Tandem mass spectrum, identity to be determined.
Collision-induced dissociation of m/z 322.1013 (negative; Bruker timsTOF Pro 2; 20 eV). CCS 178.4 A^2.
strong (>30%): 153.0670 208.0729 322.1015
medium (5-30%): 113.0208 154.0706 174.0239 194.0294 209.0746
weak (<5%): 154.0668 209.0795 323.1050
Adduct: [M-H]-
Precursor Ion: C15H14F2N3O3-
Fragments: 208.0729 C9H10N3O3-, 153.0670 C7H9N2O2-, 113.0208 C6H3F2-
Formula: C15H15F2N3O3
Rdbe: 9
Groups: amide; benzene ring; aryl fluoride
Smiles: O=C(NCc1nnc(C2CCCOC2)o1)c1cccc(F)c1F
Name: 2,3-difluoro-N-{[5-(oxan-3-yl)-1,3,4-oxadiazol-2-yl]methyl}benzamide
